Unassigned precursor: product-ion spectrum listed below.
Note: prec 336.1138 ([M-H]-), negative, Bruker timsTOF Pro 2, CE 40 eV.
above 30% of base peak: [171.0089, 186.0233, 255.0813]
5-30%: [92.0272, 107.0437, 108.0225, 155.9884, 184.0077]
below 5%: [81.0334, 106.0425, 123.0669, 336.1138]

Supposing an [M-H]- ion, M works out to 336.1138 + 1.0073 = 337.1211 Da.
59 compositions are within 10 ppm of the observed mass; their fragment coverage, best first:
C14H19N5O3S +0.6 ppm, 100%
C10H18F2N7O2P -5.0 ppm, 100%
C15H20N3O4P +5.7 ppm, 97%
Equal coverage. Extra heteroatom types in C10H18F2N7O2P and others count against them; C14H19N5O3S stands (+0.6 ppm, RDBE 8).
My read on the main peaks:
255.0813 C11H15N2O3S-, loss of C3H3N3
186.0233 C7H8NO3S-, loss of C7H10N4
184.0077 C7H6NO3S-, loss of C7H12N4
Possible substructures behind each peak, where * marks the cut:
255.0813 *N1CCN(S(=O)(=O)c2ccc(OC)cc2)CC1
186.0233 *N(*)S(=O)(=O)c1ccc(OC)cc1
184.0077 *N(*)S(=O)(=O)c1ccc(OC)cc1
Best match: O(C)c1ccc(S(=O)(=O)N2CCN(Cc3nc[nH]n3)CC2)cc1 [C14H19N5O3S]
